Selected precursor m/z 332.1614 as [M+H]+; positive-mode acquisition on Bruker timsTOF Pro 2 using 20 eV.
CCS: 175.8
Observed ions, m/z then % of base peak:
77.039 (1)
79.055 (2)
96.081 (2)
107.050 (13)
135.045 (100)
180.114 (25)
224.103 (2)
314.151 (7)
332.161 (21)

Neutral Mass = 331.1532
Formula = C17H21N3O4
Rdbe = 9
Groups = amide, alcohol, piperidine, furan
Smiles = Cc1noc(CC2(O)CCCN(C(=O)c3ccoc3C3CC3)C2)n1
Name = 1-(2-cyclopropylfuran-3-carbonyl)-3-[(3-methyl-1,2,4-oxadiazol-5-yl)methyl]piperidin-3-ol
